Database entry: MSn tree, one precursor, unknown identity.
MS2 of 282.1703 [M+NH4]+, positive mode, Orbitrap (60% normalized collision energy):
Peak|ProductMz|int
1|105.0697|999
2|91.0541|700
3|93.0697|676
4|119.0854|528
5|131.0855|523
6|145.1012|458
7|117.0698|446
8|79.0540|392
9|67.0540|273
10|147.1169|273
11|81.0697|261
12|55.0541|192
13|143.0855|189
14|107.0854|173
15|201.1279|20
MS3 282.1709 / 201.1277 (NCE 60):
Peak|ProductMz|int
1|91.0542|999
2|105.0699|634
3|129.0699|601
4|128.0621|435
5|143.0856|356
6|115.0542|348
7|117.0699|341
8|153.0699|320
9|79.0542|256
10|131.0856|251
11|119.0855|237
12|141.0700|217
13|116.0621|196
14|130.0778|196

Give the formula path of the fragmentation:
C15H24NO4+, minus CH7NO3 gives C14H17O+
Question: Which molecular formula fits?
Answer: C15H20O4
Question: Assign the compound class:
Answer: Terpene lactones
Question: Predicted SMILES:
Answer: C=C1C(=O)OCC1CC=C(C)CC1CC(C)C(=O)O1
Question: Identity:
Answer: (4R)-3-methylidene-4-[(E)-3-methyl-4-(4-methyl-5-oxooxolan-2-yl)but-2-enyl]oxolan-2-one
Question: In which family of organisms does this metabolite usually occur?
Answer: Asteraceae
